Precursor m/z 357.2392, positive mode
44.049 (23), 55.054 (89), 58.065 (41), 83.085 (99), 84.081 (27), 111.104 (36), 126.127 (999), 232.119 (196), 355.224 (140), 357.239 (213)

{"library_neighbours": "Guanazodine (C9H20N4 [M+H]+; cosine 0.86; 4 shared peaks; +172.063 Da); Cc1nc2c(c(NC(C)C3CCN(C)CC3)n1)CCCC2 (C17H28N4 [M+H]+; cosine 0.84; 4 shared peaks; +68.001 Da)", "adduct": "[M+H]+", "candidate_formulas": "C19H36N2S2 (-0.2 ppm), C19H28N6O (-1.5 ppm), C21H31F3O (-2.2 ppm); 13 CHNOPSFCl formulas within 5 ppm", "formula": "C19H28N6O", "fragments": "232.119 C11H14N5O+; 126.127 C8H16N+; 83.085 C6H11+", "smiles": "CCOc1ccc(Nc2nc(N)nc(CN3CC(C)CC(C)C3)n2)cc1", "instrument": "Orbitrap ID-X", "collision_energy": "NCE 45%"}
